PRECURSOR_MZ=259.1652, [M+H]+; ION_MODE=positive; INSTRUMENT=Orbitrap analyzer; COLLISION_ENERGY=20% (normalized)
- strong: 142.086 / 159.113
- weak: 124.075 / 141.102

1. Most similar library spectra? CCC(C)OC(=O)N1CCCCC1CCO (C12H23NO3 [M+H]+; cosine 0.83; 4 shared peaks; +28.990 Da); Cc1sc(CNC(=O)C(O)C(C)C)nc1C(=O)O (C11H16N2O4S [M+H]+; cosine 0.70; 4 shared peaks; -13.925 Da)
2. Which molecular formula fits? C12H22N2O4
3. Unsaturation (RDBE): 3
4. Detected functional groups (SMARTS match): lactam, alcohol, carbamate
5. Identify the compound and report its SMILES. CC(C)(C)OC(=O)NC(CO)CC1CCNC1=O
